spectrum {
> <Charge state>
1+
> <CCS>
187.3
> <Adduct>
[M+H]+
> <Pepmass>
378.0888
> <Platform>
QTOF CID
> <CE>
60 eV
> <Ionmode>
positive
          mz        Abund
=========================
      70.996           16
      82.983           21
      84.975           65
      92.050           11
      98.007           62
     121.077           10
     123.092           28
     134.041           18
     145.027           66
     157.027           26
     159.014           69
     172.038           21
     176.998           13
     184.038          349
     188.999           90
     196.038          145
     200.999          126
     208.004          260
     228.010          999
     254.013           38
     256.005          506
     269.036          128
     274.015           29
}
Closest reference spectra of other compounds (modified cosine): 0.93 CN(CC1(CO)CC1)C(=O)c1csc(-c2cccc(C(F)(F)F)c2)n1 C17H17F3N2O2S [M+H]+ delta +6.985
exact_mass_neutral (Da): 377.0810
Formula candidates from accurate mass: C13H18ClFN5O3P (-1.2 ppm), C18H14F3N3OS (+1.5 ppm), C18H12ClN7O (+6.2 ppm), C18H20NO4PS (-9.4 ppm), C19H20ClNO3S (-9.9 ppm); 142 CHNOPSFCl formulas within 10 ppm
Neutral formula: C18H14F3N3OS
Enter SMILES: Cc1cccc(N(C)C(=O)c2csc(-c3cccc(C(F)(F)F)c3)n2)n1
Known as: N-methyl-N-(6-methylpyridin-2-yl)-2-[3-(trifluoromethyl)phenyl]-1,3-thiazole-4-carboxamide
